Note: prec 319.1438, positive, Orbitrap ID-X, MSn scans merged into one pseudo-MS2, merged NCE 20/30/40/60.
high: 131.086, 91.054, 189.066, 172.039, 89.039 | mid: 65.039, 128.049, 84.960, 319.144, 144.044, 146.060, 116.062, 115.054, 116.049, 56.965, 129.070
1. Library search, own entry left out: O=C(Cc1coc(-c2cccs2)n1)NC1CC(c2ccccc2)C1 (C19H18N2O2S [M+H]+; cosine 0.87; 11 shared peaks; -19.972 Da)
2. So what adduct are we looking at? [M+H]+
3. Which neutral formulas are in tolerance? C20H18N2O2 (-1.0 ppm), C17H22ClF3 (+1.0 ppm), C14H24Cl2N4 (-4.0 ppm); 22 CHNOPSFCl formulas within 5 ppm
4. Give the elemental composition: C20H18N2O2
5. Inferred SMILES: CC1Cc2ccccc2C1NC(=O)c1c[nH]c(=O)c2ccccc12
